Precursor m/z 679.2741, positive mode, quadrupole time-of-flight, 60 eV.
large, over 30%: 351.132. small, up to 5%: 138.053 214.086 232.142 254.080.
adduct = [2M+Na]+
neutral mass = 328.1423
formula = C18H20N2O4
groups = carboxylic acid; amide; benzene ring; pyrrolidine
smiles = c1cc(C)ccc1-c1cnc(CCC(=O)N2CCC(C(=O)O)C2)o1
